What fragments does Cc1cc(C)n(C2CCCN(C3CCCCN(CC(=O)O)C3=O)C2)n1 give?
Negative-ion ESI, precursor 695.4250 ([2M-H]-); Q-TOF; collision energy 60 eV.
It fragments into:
minor, 0-5%: 70.0292,124.0781
moderate, 5-30%: 95.0611,149.1071
major, 30-100%: 347.2078
Collision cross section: 268.7
